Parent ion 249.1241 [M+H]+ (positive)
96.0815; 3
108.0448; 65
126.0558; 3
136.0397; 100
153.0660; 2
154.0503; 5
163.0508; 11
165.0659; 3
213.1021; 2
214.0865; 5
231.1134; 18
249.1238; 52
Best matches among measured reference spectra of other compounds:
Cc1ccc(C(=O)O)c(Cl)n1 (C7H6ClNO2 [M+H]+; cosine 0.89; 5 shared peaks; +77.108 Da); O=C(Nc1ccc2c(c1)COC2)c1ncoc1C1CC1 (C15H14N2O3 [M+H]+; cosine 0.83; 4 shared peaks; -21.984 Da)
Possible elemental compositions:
C10H17FN2O4 (-1.7 ppm), C13H16N2O3 (+2.9 ppm), C11H21O4P (-3.7 ppm); 10 CHNOPSFCl formulas within 10 ppm
Elemental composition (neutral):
C13H16N2O3
Mass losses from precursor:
H2O (water) to 231.1134
Structure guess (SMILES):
Cc1cc(O)nc(C(=O)N2CC(O)(C3CC3)C2)c1
Instrument:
Bruker timsTOF Pro 2
Energy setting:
20 eV
CCS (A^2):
158.1
